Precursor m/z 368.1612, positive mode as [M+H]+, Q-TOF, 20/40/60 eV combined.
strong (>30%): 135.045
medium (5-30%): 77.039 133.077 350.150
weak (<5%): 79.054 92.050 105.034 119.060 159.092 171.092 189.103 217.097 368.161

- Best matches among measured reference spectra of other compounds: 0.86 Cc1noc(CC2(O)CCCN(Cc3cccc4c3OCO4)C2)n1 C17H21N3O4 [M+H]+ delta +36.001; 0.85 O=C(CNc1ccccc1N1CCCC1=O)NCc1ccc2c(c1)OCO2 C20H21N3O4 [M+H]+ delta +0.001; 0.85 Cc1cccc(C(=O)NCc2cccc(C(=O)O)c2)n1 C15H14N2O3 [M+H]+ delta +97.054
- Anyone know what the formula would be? C20H21N3O4
- Annotate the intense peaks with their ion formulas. 350.150 C20H20N3O3+; 189.103 C11H13N2O+; 135.045 C8H7O2+; 133.077 C8H9N2+; 77.039 C6H5+
- Library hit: N-[(1,3-dioxaindan-5-yl)methyl]-2-(3-methyl-4-oxo-2,3,4,5-tetrahydro-1H-1,5-benzodiazepin-1-yl)acetamide
- Connectivity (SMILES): CC1CN(CC(=O)NCc2ccc3c(c2)OCO3)c2ccccc2NC1=O
